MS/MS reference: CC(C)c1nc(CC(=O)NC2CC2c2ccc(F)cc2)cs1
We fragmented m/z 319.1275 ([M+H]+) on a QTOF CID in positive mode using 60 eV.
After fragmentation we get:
(70.066, 4) [C4H8N+] (70.996, 78) (83.030, 8) (89.039, 5) (98.007, 4) (107.073, 2)
(109.045, 88) [C7H6F+] (115.055, 100) [C9H7+] (125.030, 2) [C6H7NS+] (133.045, 60) [C9H6F+] (135.061, 30) [C9H8F+] (137.064, 3) [C8H8FN+]
(140.053, 55) [C7H10NS+] (152.017, 4) [C7H6NOS+] (153.024, 4) [C7H7NOS+] (168.049, 2) [C8H10NOS+]
